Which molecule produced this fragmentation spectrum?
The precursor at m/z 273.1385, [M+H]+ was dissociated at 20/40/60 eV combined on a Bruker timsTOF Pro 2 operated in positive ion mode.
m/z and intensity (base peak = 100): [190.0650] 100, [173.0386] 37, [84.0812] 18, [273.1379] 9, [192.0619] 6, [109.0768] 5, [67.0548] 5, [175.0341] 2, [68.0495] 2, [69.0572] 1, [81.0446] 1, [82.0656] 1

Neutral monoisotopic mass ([M+H]+): 273.1385 - 1.0073 = 272.1312 Da
Formula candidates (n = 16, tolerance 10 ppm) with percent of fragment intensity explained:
C19H16N2 -0.5 ppm, 95%
C9H14F2N8 +1.0 ppm, 95%
C11H20N4O2S +1.9 ppm, 99%
C11H20N4O2S accounts for the largest share of fragment intensity and is selected (+1.9 ppm, RDBE 4).
The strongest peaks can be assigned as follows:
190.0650 C6H12N3O2S+, loss of C5H9N
173.0386 C6H9N2O2S+, loss of C5H12N2
109.0768 C6H9N2+, loss of C5H12N2O2S
84.0812 C5H10N+, loss of C6H11N3O2S
67.0548 C5H7+, loss of C6H14N4O2S
Fragment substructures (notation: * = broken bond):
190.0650 *NS(=O)(=O)c1cn(CC)c(C)n1
173.0386 *S(=O)(=O)c1cn(CC)c(C)n1
109.0768 *c1cn(CC)c(C)n1
84.0812 *C(CN)C1CC1
Here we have N-(2-amino-1-cyclopropylethyl)-1-ethyl-2-methyl-1H-imidazole-4-sulfonamide, C11H20N4O2S, whose SMILES is CCn1cc(S(=O)(=O)NC(CN)C2CC2)nc1C.
